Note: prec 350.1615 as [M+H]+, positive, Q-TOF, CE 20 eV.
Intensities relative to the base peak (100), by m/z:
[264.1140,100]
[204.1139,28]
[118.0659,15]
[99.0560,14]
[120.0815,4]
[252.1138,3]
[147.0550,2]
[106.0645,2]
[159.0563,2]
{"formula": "C19H19N5O2", "smiles": "o1c(CNc2ccccc2CN2CCNC2=O)nnc1-c1ccccc1"}
